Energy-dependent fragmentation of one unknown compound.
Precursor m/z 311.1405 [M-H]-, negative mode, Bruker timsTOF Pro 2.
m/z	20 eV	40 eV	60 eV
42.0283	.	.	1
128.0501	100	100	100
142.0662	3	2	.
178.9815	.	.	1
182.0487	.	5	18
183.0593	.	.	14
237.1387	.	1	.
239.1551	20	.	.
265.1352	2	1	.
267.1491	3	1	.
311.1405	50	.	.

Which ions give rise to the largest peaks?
239.1551 C16H19N2-; 182.0487 C11H6N2O-; 128.0501 C9H6N-
Based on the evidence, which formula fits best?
C18H20N2O3
Can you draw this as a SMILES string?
O=C(O)CN(C(=O)c1cccc2cccnc12)C1CCCCC1
Assigned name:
2-[N-cyclohexyl-1-(quinolin-8-yl)formamido]acetic acid
